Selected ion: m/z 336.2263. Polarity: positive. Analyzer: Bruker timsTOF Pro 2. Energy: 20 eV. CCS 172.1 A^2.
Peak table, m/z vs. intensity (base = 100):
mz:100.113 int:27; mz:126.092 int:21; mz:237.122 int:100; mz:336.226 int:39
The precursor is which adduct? [M+H]+
Candidate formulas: C16H28F3N3O (+1.7 ppm), C14H25N9O (+2.4 ppm), C14H33N5S2 (+3.8 ppm), C19H27F2N3 (+5.1 ppm); 15 CHNOPSFCl formulas within 10 ppm
Chemical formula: C16H28F3N3O
Which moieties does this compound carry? tertiary amine; urea; piperidine; trifluoromethyl
Please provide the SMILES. C1(C)CCN(C(=O)NCCC2CCN(CC(F)(F)F)CC2)CC1
